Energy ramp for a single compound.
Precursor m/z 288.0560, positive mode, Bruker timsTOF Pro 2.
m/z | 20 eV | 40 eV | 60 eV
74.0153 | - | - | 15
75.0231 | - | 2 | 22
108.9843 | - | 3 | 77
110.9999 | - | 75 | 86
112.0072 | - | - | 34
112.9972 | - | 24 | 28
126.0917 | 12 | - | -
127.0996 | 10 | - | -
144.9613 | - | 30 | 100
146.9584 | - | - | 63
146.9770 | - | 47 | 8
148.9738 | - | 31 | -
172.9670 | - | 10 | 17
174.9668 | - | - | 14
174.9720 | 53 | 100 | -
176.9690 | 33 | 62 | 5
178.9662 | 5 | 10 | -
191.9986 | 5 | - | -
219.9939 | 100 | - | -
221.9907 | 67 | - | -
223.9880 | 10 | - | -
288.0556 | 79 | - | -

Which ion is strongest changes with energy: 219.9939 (C8H8Cl2NO2+) at the low end, 144.9613 (C6H3Cl2+) at the high end.
Question: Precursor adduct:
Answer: [M+H]+
Question: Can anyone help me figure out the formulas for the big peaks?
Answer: 219.9939 C8H8Cl2NO2+; 174.9720 C7H5Cl2O+; 146.9770 C6H5Cl2+; 144.9613 C6H3Cl2+; 127.0996 C7H13NO+; 126.0917 C7H12NO+; 112.0072 C6H5Cl+; 110.9999 C6H4Cl+
Question: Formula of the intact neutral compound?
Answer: C13H15Cl2NO2
Question: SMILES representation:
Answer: O=C(COc1cc(Cl)ccc1Cl)NC1CCCC1
